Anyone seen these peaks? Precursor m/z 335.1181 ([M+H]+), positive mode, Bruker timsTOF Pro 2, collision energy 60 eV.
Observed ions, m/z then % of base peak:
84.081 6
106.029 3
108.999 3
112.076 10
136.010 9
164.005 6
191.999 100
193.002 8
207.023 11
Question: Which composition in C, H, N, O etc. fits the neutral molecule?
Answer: C15H18N4O3S
Question: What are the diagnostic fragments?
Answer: 84.081 = tetrahydropyridinium (piperidine type)
Question: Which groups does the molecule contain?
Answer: amide; methoxy; urea; benzene ring; piperidine; thiazole
Question: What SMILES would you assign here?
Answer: COc1cccc2sc(NC(=O)N3CCC(C(N)=O)CC3)nc12
Question: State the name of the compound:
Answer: N1-(4-methoxy-1,3-benzothiazol-2-yl)piperidine-1,4-dicarboxamide
